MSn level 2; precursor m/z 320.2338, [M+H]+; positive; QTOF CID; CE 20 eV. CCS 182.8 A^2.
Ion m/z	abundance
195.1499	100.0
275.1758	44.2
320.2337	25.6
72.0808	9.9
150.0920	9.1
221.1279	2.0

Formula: C18H29N3O2
Precursor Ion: C18H30N3O2+
Fragments: 275.1758 C16H23N2O2+, 195.1499 C11H19N2O+, 72.0808 C4H10N+
Groups: phenol, tertiary amine, urea, benzene ring
Smiles: CN(C)CCN(Cc1cccc(O)c1)C(=O)NCC1CCCC1
Name: 3-(cyclopentylmethyl)-1-[2-(dimethylamino)ethyl]-1-[(3-hydroxyphenyl)methyl]urea
